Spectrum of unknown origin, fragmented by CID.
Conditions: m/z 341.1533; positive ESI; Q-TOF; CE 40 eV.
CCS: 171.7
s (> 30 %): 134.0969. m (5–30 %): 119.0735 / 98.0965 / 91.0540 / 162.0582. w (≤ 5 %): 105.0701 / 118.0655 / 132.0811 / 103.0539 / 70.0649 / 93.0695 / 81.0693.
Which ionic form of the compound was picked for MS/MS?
[M+H]+
Which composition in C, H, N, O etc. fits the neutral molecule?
C16H24N2O4S
What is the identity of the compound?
2-[(azepane-1-sulfonyl)(methyl)amino]-3-phenylpropanoic acid
Connectivity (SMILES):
CN(C(Cc1ccccc1)C(=O)O)S(=O)(=O)N1CCCCCC1
